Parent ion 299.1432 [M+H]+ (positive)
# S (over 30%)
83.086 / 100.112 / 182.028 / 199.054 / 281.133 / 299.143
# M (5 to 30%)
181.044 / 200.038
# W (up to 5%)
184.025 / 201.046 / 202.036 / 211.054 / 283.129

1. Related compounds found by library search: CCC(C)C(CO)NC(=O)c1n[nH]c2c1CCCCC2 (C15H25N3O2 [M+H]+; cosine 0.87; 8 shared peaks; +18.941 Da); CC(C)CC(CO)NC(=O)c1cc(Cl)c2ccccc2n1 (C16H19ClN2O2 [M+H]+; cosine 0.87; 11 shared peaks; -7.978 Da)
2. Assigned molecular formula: C14H22N2O3S
3. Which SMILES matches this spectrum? CC(C)CC(CO)NC(=O)c1csc(C2CCCO2)n1
4. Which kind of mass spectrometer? Bruker timsTOF Pro 2
5. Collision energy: 20 eV
6. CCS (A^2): 172.0
